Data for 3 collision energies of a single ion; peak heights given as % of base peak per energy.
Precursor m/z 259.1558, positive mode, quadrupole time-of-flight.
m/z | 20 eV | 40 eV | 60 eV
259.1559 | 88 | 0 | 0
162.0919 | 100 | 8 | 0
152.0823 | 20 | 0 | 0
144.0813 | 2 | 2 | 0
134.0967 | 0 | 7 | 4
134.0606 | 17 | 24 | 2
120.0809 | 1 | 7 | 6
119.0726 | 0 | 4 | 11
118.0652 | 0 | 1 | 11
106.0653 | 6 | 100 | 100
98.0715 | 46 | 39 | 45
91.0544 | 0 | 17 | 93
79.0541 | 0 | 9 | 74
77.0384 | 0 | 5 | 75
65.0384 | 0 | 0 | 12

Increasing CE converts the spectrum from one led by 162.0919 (C10H12NO+) to one led by 106.0653 (C7H8N+).
What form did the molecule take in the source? [M+H]+. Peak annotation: 162.0919 C10H12NO+; 152.0823 C7H10N3O+; 134.0606 C8H8NO+; 119.0726 C8H9N+; 118.0652 C8H8N+; 106.0653 C7H8N+; 98.0715 C4H8N3+; 91.0544 C7H7+. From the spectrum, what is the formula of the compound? C14H18N4O. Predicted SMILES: Cc1ccc(NC(=O)CCn2nc(C)nc2C)cc1.
